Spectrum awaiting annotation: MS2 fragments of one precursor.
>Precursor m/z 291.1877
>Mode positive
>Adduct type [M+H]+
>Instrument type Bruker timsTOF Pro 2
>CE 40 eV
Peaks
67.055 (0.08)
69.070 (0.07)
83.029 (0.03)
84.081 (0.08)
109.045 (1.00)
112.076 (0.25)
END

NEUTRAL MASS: 290.1794
DIAGNOSTIC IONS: 109.045 = fluorobenzyl
FORMULA: C17H23FN2O
RDBE: 7
SMILES: NC1CCC(C(=O)N(Cc2ccc(F)cc2)CC2CC2)C1
